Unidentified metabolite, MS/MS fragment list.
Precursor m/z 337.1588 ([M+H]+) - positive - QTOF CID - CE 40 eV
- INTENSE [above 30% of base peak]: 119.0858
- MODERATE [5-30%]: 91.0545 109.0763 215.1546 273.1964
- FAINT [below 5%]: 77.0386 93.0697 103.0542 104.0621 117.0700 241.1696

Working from [M+H]+: M = 337.1588 - 1.0073 = 336.1515 Da.
Filtering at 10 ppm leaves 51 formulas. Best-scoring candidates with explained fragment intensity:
C17H22ClFN4 -0.5 ppm, 96%
C12H19F3N6O2 -1.9 ppm, 96%
C17H24N2O3S +2.3 ppm, 100%
C11H25N6O2PS +5.3 ppm, 100%
C10H21FN8O2S +6.8 ppm, 98%
Rather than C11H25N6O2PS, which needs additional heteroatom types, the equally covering C17H24N2O3S is selected (+2.3 ppm, RDBE 7).
Going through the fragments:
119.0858 C9H11+, loss of C8H14N2O3S
109.0763 C6H9N2+, loss of C11H16O3S
91.0545 C7H7+, loss of C10H18N2O3S; benzyl/tropylium
The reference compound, COCCn1c(S(=O)(=O)Cc2cc(C)cc(C)c2)nc(C)c1C, has the formula C17H24N2O3S.
